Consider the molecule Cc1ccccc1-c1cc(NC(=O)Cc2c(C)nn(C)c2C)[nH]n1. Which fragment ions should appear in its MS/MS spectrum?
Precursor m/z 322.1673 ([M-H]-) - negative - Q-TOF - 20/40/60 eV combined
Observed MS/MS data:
strong (>30%): 322.168 [C18H20N5O-] 172.088 [C10H10N3-]
medium (5-30%): 198.068 [C11H8N3O-] 149.072 [C8H9N2O-]
